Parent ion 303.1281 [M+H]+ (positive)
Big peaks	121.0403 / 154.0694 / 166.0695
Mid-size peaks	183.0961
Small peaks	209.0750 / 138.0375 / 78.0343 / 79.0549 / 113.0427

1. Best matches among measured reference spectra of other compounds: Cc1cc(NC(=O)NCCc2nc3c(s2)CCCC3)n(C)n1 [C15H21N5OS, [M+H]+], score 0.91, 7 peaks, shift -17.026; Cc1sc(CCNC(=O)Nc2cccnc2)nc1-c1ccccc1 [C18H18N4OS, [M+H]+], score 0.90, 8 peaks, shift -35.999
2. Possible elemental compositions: C15H18N4OS (+2.3 ppm), C13H23N2O2PS (-3.2 ppm), C9H20F2N4O3S (-5.3 ppm), C19H20ClF (-9.7 ppm); 40 CHNOPSFCl formulas within 10 ppm
3. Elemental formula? C15H18N4OS
4. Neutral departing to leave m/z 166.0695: C6H7N3O
5. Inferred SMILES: O=C(NCCc1nc2c(s1)CCCC2)Nc1cccnc1
6. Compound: 1-(pyridin-3-yl)-3-[2-(4,5,6,7-tetrahydro-1,3-benzothiazol-2-yl)ethyl]urea
7. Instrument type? Bruker timsTOF Pro 2
8. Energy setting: 40 eV
9. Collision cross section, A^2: 174.3
